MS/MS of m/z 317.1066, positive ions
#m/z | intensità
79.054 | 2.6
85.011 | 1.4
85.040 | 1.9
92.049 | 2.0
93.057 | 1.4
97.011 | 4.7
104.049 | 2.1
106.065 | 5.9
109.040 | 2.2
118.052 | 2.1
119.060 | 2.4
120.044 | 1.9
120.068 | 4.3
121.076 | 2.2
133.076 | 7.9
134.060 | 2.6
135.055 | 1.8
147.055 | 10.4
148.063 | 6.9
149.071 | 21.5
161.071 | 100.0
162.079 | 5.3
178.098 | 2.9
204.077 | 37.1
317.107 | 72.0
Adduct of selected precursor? [M+H]+
Q: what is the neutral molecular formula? C15H16N4O2S
Identify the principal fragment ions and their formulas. 204.077 C10H10N3O2+, 161.071 C9H9N2O+, 149.071 C8H9N2O+, 147.055 C8H7N2O+, 133.076 C8H9N2+
What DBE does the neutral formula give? 10
Report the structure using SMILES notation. O=C(NCc1ccc(-c2ccnn2C)o1)NCc1cccs1
Instrument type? Orbitrap ID-X
Collision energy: NCE 20/30/60 merged
